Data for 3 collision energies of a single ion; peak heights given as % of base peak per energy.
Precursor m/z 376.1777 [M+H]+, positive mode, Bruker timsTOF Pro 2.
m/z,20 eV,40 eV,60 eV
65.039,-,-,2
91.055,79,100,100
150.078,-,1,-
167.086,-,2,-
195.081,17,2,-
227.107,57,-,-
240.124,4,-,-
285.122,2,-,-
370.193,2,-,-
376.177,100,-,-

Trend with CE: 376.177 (C21H22N5O2+) dominant early, 91.055 (C7H7+) dominant late.
- Molecular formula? C21H21N5O2
- Top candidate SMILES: COc1cc(CNc2cc(C)nc3ncnn23)ccc1OCc1ccccc1
